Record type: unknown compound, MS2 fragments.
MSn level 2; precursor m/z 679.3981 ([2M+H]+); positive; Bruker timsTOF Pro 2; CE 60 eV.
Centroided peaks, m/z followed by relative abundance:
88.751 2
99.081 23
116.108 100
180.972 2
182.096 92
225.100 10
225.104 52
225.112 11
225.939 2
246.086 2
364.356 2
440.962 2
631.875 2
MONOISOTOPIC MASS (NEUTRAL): 339.1947
What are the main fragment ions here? 225.104 C14H13N2O+; 182.096 C13H12N+; 116.108 C6H14NO+; 99.081 C6H11O+
Elemental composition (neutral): C20H25N3O2
Identify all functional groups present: urea, benzene ring, pyridine
SMILES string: CC(NC(=O)NC(C)C1CCCO1)c1ccc(-c2cccnc2)cc1
